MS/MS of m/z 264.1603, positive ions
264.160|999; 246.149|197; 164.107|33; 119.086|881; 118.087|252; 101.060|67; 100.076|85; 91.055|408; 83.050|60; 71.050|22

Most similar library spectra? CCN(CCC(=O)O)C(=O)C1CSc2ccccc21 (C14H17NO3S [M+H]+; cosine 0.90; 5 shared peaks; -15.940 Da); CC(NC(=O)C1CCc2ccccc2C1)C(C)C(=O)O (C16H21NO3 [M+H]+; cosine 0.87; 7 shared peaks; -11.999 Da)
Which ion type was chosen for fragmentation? [M+H]+
Proposed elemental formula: C15H21NO3
Which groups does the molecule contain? amide, alcohol, benzene ring
SMILES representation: CCC(C(=O)NC1(CO)CCOC1)c1ccccc1
Instrument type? Bruker timsTOF Pro 2
Collision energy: 20 eV
Collision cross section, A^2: 159.7
